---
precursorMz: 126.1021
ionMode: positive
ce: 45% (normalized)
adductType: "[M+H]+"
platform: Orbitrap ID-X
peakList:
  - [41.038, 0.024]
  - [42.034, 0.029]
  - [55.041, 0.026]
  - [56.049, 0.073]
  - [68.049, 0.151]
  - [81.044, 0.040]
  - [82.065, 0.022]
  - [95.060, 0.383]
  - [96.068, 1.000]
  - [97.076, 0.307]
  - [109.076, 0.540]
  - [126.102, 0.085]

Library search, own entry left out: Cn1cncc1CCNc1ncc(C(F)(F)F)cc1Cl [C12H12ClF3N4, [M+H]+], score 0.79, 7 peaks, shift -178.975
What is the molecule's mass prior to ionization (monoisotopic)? 125.0953
What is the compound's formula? C6H11N3
Double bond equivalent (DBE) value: 3
Assigned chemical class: Organoheterocyclic compounds > Azoles
What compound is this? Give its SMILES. NCCc1cncn1C
What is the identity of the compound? 3-Methylhistamine
